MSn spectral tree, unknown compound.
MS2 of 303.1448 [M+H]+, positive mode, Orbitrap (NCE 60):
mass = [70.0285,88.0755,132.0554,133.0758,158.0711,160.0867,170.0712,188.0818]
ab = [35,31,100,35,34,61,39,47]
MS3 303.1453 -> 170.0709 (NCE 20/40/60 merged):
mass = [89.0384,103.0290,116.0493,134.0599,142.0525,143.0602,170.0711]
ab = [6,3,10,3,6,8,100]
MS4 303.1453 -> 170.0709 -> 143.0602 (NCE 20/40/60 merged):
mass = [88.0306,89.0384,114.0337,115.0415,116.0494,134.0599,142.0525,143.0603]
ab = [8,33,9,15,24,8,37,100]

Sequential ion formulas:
C15H19N4O3+ -(C5H11NO3)-> C10H8N3+ -(CHN)-> C9H7N2+
Suggest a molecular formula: C15H18N4O3. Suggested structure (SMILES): N#Cc1ccncc1N1CCOC(C(=O)N2CCOCC2)C1.
